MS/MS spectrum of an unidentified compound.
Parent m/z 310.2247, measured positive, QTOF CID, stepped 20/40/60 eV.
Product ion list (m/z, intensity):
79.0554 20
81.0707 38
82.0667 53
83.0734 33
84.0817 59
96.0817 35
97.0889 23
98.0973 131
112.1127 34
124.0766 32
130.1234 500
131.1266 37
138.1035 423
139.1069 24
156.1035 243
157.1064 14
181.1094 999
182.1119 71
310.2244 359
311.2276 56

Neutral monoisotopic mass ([M+H]+): 310.2247 - 1.0073 = 309.2174 Da
Candidates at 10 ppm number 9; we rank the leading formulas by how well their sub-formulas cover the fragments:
C15H27N5O2 +3.1 ppm, 93%
C12H28FN5O3 -0.6 ppm, 80%
C13H32N3O3P -2.3 ppm, 78%
C14H32ClN3O2 -2.9 ppm, 53%
C10H28ClN9 +5.8 ppm, 45%
Chosen: C15H27N5O2. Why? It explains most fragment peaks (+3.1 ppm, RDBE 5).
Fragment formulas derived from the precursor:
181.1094 C8H13N4O+, loss of C7H15NO
156.1035 C8H14NO2+, loss of C7H14N4
138.1035 C7H12N3+, loss of C8H16N2O2
130.1234 C7H16NO+, loss of C8H12N4O
98.0973 C6H12N+, loss of C9H16N4O2
84.0817 C5H10N+, loss of C10H18N4O2; tetrahydropyridinium (piperidine type)
82.0667 C5H8N+, loss of C10H20N4O2
Product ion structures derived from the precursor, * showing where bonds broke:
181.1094 *C(=O)NCc1n[nH]c(C(C)(C)C)n1
156.1035 *C(=O)N1CCC(OC)C(C)C1
138.1035 *Cc1n[nH]c(C(C)(C)C)n1
130.1234 *N1CCC(OC)C(C)C1
Pretty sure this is COC1CCN(C(=O)NCc2n[nH]c(C(C)(C)C)n2)CC1C - formula checks out as C15H27N5O2.
